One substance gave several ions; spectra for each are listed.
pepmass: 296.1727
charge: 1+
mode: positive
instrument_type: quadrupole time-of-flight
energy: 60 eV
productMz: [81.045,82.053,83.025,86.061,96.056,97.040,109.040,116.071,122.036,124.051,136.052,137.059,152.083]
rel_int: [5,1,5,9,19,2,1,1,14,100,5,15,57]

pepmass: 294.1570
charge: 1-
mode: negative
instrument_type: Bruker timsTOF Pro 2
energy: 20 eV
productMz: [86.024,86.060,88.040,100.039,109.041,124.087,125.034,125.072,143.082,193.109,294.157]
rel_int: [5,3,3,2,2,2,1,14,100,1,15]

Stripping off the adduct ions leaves 295.1654 from 296.1727 as [M+H]+; 295.1643 from 294.1570 as [M-H]-.
{"formula": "C13H21N5O3", "fragments": "from the [M+H]+ precursor, 152.083 C7H10N3O+; 124.051 C5H6N3O+; 122.036 C5H4N3O+; 96.056 C4H6N3+; 86.061 C4H8NO+", "smiles": "CCc1cc(NC(=O)N2CCOC(C(=O)NC)C2)n(C)n1"}
